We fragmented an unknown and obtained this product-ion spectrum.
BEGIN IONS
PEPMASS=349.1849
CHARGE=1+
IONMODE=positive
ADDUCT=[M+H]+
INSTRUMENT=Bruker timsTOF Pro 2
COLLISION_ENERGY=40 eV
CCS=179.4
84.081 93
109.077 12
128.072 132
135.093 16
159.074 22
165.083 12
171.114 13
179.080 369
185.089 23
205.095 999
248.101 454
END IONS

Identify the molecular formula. C15H23F3N4O2. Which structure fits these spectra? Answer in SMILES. Cc1nn(CC(F)(F)F)c(C)c1C(C)NC(=O)N1CCCC(O)C1.
